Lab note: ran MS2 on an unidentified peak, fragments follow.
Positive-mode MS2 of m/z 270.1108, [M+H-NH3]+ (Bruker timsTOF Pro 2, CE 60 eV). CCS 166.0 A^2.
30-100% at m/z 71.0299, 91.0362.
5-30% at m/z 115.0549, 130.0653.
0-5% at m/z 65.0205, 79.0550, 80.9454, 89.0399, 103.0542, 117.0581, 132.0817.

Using [M+H-NH3]+, the arithmetic 270.1108 + 16.0193 gives 286.1301 Da for M.
Taking C14H17F3N2O from the 30 candidates at 10 ppm (+2.7 ppm error, RDBE 6).
What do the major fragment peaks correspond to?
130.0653 C9H8N+, loss of C5H7F3O
117.0581 C5H8FNO+, loss of C9H7F2
103.0542 C8H7+, loss of C6H8F3NO
91.0362 C4H5F2+, loss of C10H10FNO
71.0299 C4H4F+, loss of C10H11F2NO
Candidate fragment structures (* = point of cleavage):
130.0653 *C1Cc2ccccc2C1N
In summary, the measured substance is CC(C)(C(=O)NC1Cc2ccccc2C1N)C(F)(F)F, of composition C14H17F3N2O.
